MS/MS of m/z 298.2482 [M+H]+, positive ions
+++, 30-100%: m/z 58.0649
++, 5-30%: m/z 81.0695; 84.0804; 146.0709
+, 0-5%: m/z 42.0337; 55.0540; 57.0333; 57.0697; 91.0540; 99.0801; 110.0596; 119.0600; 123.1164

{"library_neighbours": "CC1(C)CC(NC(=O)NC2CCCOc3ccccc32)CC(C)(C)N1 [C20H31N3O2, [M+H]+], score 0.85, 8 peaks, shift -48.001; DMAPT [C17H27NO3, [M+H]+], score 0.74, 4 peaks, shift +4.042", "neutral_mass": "297.2416", "formula": "C16H31N3O2", "precursor_ion": "C16H32N3O2+", "smiles": "CC1(C)CC(NC(=O)NC2(C)CCCOC2)CC(C)(C)N1", "name": "1-(3-methyloxan-3-yl)-3-(2,2,6,6-tetramethylpiperidin-4-yl)urea", "instrument": "Orbitrap ID-X", "collision_energy": "NCE 60%"}
